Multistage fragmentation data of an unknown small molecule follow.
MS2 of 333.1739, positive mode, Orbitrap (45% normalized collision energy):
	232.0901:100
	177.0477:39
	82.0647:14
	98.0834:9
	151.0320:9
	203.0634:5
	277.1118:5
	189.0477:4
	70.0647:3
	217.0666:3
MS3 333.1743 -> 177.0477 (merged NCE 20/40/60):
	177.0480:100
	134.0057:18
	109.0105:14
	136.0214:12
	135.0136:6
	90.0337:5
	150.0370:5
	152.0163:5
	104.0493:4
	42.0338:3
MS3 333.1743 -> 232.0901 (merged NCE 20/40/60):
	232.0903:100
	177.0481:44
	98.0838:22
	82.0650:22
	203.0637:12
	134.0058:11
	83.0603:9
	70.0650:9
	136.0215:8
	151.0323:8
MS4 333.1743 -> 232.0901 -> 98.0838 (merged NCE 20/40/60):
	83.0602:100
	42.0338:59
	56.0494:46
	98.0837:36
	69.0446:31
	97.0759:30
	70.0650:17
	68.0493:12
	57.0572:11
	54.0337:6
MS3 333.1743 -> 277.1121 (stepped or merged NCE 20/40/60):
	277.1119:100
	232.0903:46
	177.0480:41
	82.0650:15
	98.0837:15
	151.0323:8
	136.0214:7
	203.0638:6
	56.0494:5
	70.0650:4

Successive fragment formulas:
C17H25N4OS+ -(C8H16N2O)-> C9H9N2S+
C17H25N4OS+ -(C5H11NO)-> C12H14N3S+ -(C7H4NS)-> C5H10N2+
C17H25N4OS+ -(C4H8)-> C13H17N4OS+
Identify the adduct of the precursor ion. [M+H]+. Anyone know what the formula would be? C17H24N4OS. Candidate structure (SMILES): CC(C)(C)NC(=O)CN1CCN(c2nsc3ccccc23)CC1.
